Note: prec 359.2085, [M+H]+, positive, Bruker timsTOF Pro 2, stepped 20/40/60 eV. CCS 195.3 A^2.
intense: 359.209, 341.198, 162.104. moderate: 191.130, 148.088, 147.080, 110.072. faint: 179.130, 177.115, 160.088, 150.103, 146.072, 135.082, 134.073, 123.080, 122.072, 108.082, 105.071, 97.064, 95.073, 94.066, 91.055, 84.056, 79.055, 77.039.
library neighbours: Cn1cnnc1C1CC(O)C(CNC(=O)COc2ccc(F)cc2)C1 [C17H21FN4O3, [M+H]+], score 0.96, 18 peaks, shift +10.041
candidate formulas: C14H29F3N4OS (-0.5 ppm), C19H26N4O3 (+2.0 ppm), C19H34O2S2 (+3.4 ppm); 44 CHNOPSFCl formulas within 10 ppm
formula: C19H26N4O3
name: 2-(4-ethylphenoxy)-N-{[(1R,2R,4S)-2-hydroxy-4-(4-methyl-4H-1,2,4-triazol-3-yl)cyclopentyl]methyl}acetamide
smiles: c1cc(OCC(=O)NCC2CC(c3nncn3C)CC2O)ccc1CC
